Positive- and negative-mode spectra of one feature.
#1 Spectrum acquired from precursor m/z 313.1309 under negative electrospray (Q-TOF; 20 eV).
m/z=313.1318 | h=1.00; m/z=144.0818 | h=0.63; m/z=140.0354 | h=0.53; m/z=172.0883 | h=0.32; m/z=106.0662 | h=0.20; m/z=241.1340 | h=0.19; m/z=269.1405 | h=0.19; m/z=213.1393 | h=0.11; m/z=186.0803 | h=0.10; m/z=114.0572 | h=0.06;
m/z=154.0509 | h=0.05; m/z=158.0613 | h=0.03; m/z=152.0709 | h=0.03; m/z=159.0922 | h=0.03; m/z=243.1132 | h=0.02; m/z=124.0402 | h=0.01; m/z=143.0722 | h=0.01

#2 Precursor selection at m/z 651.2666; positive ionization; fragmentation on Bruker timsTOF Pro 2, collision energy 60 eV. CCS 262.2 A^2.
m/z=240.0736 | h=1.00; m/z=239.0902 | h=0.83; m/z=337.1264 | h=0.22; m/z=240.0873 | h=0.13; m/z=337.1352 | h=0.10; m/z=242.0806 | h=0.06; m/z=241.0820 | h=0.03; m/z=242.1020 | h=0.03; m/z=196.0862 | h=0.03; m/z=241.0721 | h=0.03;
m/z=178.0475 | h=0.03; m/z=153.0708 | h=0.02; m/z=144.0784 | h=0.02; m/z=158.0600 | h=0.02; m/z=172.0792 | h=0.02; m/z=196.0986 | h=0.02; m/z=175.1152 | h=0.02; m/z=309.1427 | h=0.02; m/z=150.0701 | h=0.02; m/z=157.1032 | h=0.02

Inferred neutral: 314.1382 from 313.1309 as [M-H]-, 314.1387 from 651.2666 as [2M+Na]+
Q: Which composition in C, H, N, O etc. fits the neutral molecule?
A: C16H18N4O3
Q: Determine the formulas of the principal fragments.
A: from the [M-H]- precursor, 269.1405 C15H17N4O-, 172.0883 C10H10N3-, 140.0354 C6H6NO3-, 114.0572 C5H8NO2-
Q: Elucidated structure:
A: Cc1ccc(-n2nnc(C(=O)NC(C(=O)O)C3CC3)c2C)cc1
